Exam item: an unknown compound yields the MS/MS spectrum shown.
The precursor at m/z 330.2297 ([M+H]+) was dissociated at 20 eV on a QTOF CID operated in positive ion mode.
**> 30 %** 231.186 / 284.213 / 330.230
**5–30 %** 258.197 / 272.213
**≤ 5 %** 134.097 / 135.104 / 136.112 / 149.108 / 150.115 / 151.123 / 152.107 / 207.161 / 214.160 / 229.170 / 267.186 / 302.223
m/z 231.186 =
C15H23N2+
For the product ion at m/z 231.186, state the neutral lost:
C3H5N3O
Chemical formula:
C18H27N5O
What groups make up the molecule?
alcohol; secondary amine; pyridine
Output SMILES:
CC(C)c1cccc(CNC2CCCCC2n2cc(CO)nn2)n1
Structure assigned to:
{1-[(1R,2S)-2-({[6-(propan-2-yl)pyridin-2-yl]methyl}amino)cyclohexyl]-1H-1,2,3-triazol-4-yl}methanol
